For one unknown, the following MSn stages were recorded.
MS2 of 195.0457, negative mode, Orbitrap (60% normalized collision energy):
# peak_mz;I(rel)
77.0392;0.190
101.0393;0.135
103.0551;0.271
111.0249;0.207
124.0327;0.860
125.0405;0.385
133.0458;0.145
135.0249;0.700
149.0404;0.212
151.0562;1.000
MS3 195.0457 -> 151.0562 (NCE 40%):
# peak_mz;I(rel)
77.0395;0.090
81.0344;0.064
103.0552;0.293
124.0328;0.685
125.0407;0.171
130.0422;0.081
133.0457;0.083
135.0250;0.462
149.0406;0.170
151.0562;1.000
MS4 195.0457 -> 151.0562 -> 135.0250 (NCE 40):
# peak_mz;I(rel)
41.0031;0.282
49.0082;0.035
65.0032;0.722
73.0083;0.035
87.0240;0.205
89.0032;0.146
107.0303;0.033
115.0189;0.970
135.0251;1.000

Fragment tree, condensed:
C10H8FO3- -(CO2)-> C9H8FO- -(CH4)-> C8H4FO-
adduct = [M-H]-
formula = C10H9FO3
smiles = C(=O)(O)C1CCc2cc(F)ccc2O1
